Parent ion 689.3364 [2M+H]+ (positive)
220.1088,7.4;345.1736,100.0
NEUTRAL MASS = 344.1649
FORMULA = C18H21FN4O2
INSTRUMENT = Bruker timsTOF Pro 2
COLLISION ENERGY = 20 eV
CCS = 266.2
